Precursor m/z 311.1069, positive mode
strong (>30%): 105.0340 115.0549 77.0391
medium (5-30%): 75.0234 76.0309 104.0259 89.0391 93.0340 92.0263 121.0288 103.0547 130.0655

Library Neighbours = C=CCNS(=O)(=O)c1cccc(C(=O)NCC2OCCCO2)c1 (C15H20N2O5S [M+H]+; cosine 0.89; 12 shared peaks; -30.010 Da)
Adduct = [M+H]+
Neutral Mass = 310.0987
Formula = C14H18N2O4S
Diagnostic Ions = 105.0340 = benzoyl, 77.0391 = phenyl
Groups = amide, methoxy, sulfonamide, benzene ring
Smiles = C=CCNS(=O)(=O)c1cccc(C(=O)N2CC(OC)C2)c1
Instrument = Bruker timsTOF Pro 2
Collision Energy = 60 eV
Ccs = 175.0
